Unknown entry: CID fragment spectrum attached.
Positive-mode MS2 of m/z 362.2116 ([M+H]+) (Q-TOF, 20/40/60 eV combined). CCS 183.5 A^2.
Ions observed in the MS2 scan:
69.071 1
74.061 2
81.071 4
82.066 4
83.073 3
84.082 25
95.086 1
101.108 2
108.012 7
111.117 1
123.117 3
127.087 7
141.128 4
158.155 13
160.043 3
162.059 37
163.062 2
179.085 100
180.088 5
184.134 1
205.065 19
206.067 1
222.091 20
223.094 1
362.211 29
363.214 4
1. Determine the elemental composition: C16H31N3O4S
2. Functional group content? sulfonamide; urea; pyrrolidine
3. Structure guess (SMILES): CC(C)CC1CC(NC(=O)NCC2CCN(S(C)(=O)=O)C2)CCO1
